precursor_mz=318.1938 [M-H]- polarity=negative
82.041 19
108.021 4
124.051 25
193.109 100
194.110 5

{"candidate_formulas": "C16H25N5O2 (+0.8 ppm), C13H26FN5O3 (-2.8 ppm), C15H30ClN3O2 (-4.9 ppm), C13H29N5O2S (-9.8 ppm); 11 CHNOPSFCl formulas within 10 ppm", "formula": "C16H25N5O2", "groups": "amide; urea; pyrrolidine; pyrazole", "name": "3-(3-acetamido-1H-pyrazol-1-yl)-N-(2-methylcyclopentyl)pyrrolidine-1-carboxamide", "smiles": "CC(=O)Nc1ccn(C2CCN(C(=O)NC3CCCC3C)C2)n1", "instrument": "Bruker timsTOF Pro 2", "collision_energy": "stepped 20/40/60 eV", "ccs": "176.1"}
